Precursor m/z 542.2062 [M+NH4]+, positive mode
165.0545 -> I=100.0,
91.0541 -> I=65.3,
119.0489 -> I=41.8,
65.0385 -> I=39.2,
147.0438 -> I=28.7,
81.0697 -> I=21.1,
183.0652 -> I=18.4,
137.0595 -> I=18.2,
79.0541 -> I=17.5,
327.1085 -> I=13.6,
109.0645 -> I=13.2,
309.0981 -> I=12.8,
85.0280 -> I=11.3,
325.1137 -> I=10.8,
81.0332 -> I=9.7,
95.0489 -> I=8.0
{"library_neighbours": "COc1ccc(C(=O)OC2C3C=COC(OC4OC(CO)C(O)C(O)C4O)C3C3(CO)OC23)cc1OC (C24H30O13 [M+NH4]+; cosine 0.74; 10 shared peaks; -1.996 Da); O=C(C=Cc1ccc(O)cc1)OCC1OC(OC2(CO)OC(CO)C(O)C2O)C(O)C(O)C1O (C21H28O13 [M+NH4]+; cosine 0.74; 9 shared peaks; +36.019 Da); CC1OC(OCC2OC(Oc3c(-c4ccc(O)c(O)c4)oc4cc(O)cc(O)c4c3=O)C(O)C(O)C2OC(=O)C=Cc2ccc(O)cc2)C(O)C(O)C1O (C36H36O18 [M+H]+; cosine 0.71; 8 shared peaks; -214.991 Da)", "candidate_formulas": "C21H31F3N4O4S2 (-2.9 ppm), C21H32O15 (-3.3 ppm), C16H32N2O17 (+4.3 ppm); 237 CHNOPSFCl formulas within 5 ppm", "formula": "C21H32O15", "precursor_ion": "C21H36NO15+", "class": "Organooxygen compounds", "groups": "alcohol; glycoside; epoxide", "smiles": "OCC1OC(OCC2OC(OC3OC=CC4C(O)C5OC5(CO)C34)C(O)C(O)C2O)C(O)C(O)C1O", "name": "Rehmannioside A", "instrument": "Orbitrap ID-X, MSn scans merged into one pseudo-MS2", "collision_energy": "NCE 15/20/40/60 merged"}
